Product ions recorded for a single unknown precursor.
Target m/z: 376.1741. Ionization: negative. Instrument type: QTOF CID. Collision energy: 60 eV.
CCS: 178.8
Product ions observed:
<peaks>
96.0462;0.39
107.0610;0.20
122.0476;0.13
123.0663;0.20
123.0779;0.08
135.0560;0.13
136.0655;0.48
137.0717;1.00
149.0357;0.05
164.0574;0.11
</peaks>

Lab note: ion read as [M+HCOO]-, so M = 376.1741 - 44.9982 = 331.1759 Da.
Formula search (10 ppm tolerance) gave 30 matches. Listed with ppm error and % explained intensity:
C15H21N7O2 +0.7 ppm, 100%
C12H22FN7O3 -2.8 ppm, 100%
C13H26N5O3P -4.3 ppm, 100%
C13H20F3N7 +8.1 ppm, 100%
Both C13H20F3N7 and C15H21N7O2 rationalize the MS/MS pattern to the same extent, and the correct formula is C15H21N7O2 (+0.7 ppm, RDBE 9).
Fragment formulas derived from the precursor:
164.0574 C6H6N5O-, loss of C10H16N2O3
137.0717 C7H9N2O-, loss of C9H13N5O3
135.0560 C7H7N2O-, loss of C9H15N5O3
122.0476 C4H4N5-, loss of C12H18N2O4
107.0610 C6H7N2-, loss of C10H15N5O4
96.0462 C5H6NO-, loss of C11H16N6O3
Fragment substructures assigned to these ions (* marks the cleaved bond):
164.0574 *N(*)C(=O)c1nc2n(n1)CCCN2
137.0717 *OCC(*)c1c(C)n[nH]c1C
135.0560 *OCC(*)c1c(C)n[nH]c1C
107.0610 *C(*)c1c(C)n[nH]c1C
Answer: C15H21N7O2, Cc1n[nH]c(C)c1C1COCCN1C(=O)c1nc2n(n1)CCCN2
